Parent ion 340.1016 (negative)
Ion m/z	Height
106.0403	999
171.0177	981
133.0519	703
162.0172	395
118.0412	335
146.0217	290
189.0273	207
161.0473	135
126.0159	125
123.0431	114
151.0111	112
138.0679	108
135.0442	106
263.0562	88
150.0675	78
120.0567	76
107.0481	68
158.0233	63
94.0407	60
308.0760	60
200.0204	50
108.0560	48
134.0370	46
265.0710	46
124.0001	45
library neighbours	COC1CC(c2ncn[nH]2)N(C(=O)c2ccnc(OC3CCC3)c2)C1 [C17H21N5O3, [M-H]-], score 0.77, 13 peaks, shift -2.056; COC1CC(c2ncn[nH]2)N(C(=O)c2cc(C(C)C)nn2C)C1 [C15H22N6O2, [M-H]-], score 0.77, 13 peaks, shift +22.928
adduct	[M-H]-
neutral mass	341.1100
candidate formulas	C9H17F2N7O3S (+2.1 ppm), C14H14F3N5O2 (-3.2 ppm), C8H19ClF3N5O4 (+3.3 ppm), C12H16FN7O2S (+5.4 ppm), C16H21Cl2N3O (+7.9 ppm); 69 CHNOPSFCl formulas within 10 ppm
formula	C14H14F3N5O2
fragments	171.0177 C7H2F3N2-; 161.0473 C7H5N4O-; 151.0111 C7HF2N2-; 146.0217 C6H3F3N-; 133.0519 C6H5N4-; 126.0159 C6H2F2N-; 118.0412 C6H4N3-; 106.0403 C5H4N3-
smiles	c1cc(C(=O)N2CC(OC)CC2c2ncn[nH]2)ncc1C(F)(F)F
instrument	Bruker timsTOF Pro 2
collision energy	40 eV
ccs	182.2
